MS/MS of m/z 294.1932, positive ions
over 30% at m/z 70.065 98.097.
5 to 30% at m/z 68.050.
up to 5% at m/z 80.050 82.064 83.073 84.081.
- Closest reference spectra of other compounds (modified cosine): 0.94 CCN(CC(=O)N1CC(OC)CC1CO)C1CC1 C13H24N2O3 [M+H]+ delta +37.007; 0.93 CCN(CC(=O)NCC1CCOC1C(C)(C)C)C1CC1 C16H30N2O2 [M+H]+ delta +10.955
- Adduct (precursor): [M+H]+
- Formulas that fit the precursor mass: C14H23N5O2 (+2.6 ppm), C13H28ClN3O2 (-3.7 ppm), C9H24ClN9 (+5.5 ppm), C13H27NO6 (+7.1 ppm); 9 CHNOPSFCl formulas within 10 ppm
- Provide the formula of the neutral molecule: C14H23N5O2
- In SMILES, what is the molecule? CCN(CC(=O)N1CC(OC)C(c2c[nH]nn2)C1)C1CC1
- Instrument: Bruker timsTOF Pro 2
- Which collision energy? 60 eV
- Collision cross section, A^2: 171.8
